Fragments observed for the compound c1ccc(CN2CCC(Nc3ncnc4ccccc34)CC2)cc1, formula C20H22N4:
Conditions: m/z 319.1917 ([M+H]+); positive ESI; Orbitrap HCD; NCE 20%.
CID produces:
**30-100%** 174.1277 [C12H16N+] 319.1913 [C20H23N4+]
**5-30%** 172.1120 [C12H14N+] 212.1181 [C13H14N3+]
**0-5%** 91.0544 [C7H7+]
